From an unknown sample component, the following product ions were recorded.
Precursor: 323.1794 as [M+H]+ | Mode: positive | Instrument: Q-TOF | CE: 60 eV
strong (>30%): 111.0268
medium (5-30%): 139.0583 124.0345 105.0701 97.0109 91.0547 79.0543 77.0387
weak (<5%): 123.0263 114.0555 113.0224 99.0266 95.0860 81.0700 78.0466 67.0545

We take [M+H]+, so the intact neutral weighs 323.1794 - 1.0073 = 322.1721 Da.
Elemental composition C17H26N2O2S (+1.9 ppm, RDBE 6), picked from 29 formulas within 10 ppm.
Product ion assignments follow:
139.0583 C8H11S+, loss of C9H16N2O2
111.0268 C6H7S+, loss of C11H20N2O2
97.0109 C5H5S+, loss of C12H22N2O2
91.0547 C7H7+, loss of C10H20N2O2S
77.0387 C6H5+, loss of C11H22N2O2S
Q: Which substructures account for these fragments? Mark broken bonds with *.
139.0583 *C(CC)c1csc(C)c1
111.0268 *C(*)c1csc(C)c1
97.0109 *c1csc(C)c1
The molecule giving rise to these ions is CCC(NC(=O)N1CCC2(CCCOC2)C1)c1csc(C)c1 (C17H26N2O2S).
